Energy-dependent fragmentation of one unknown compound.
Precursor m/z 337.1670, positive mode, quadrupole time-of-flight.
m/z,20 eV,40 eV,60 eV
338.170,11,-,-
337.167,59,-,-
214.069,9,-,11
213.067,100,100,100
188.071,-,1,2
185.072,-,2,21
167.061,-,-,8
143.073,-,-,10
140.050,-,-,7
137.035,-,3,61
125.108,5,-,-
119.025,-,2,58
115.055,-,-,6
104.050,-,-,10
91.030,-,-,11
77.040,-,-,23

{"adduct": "[M+H]+", "fragments": "213.067 C12H9N2O2+, 185.072 C11H9N2O+, 137.035 C6H5N2O2+, 119.025 C6H3N2O+, 104.050 C7H6N+, 91.030 C5H3N2+, 77.040 C6H5+", "formula": "C19H20N4O2", "smiles": "N#CCC1CCN(C(=O)Nc2ccnc(Oc3ccccc3)c2)CC1"}
